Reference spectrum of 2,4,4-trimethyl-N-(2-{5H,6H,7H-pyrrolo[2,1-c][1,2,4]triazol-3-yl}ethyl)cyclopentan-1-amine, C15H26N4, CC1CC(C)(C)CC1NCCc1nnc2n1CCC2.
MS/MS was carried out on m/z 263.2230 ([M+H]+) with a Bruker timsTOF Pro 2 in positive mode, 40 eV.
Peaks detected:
High (> 30 %):
124.0874
Mid (5–30 %):
69.0701,96.0559,111.1172,140.1437
Low (≤ 5 %):
97.0760,136.0869
